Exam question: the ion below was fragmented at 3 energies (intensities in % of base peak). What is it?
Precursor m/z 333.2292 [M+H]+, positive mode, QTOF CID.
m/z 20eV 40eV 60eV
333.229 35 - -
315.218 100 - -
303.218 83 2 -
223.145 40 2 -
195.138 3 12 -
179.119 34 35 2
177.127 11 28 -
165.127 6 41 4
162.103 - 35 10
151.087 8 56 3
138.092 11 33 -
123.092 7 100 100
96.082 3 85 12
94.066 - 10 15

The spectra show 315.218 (C18H27N4O+) as the strongest signal at low energy, with 123.092 (C7H11N2+) taking its place at high energy.
What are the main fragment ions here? 315.218 C18H27N4O+; 303.218 C17H27N4O+; 223.145 C12H19N2O2+; 179.119 C10H15N2O+; 162.103 C9H12N3+; 151.087 C8H11N2O+; 138.092 C8H12NO+; 123.092 C7H11N2+. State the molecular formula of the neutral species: C18H28N4O2. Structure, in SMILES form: Cc1nn(C)c(C)c1C1OCCC1NCc1ncc(C(C)(C)C)o1. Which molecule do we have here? (2R,3S)-N-[(5-tert-butyl-1,3-oxazol-2-yl)methyl]-2-(1,3,5-trimethyl-1H-pyrazol-4-yl)oxolan-3-amine.
